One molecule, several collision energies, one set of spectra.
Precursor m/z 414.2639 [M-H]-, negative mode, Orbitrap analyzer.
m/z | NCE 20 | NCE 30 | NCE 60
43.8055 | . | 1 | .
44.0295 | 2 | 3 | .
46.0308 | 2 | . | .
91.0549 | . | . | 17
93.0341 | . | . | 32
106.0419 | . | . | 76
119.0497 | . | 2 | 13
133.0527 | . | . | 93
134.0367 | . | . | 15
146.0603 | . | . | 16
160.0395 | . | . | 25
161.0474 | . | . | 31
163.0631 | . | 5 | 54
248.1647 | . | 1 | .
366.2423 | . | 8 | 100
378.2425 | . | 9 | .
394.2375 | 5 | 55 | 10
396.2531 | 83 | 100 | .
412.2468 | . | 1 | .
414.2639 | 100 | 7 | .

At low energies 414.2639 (C25H36NO4-) dominates the spectrum; 366.2423 (C24H32NO2-) does so at high energies.
Fragments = 396.2531 C25H34NO3-, 366.2423 C24H32NO2-, 163.0631 C9H9NO2-, 146.0603 C9H8NO-, 134.0367 C8H6O2-, 133.0527 C8H7NO-, 119.0497 C8H7O-, 106.0419 C7H6O-
Formula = C25H37NO4
Class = Benzene and substituted derivatives / Benzyl alcohols
Smiles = OCc1cc(C(O)CNCCCCCCOCCCCc2ccccc2)ccc1O
Name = salmeterol
